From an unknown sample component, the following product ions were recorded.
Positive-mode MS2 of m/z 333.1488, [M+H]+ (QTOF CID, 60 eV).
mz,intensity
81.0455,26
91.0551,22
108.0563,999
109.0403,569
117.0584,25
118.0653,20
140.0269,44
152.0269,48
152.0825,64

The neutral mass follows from [M+H]+ as 333.1488 - 1.0073 = 332.1415 Da.
Mass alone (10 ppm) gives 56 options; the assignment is C17H21ClN4O, error +3.4 ppm, RDBE 9.
Observed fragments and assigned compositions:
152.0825 C7H10N3O+, loss of C10H12ClN
152.0269 C8H7ClN+, loss of C9H15N3O
140.0269 C7H7ClN+, loss of C10H15N3O
109.0403 C5H5N2O+, loss of C12H17ClN2
108.0563 C5H6N3+, loss of C12H16ClNO
These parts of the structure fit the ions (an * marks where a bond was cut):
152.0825 *CCN(*)C(=O)c1cc(C)n[nH]1
109.0403 *C(=O)c1cc(C)n[nH]1
Taken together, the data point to Cc1cc(C(=O)N2CCN(c3ccc(Cl)cc3)CC2(C)C)[nH]n1 (C17H21ClN4O).
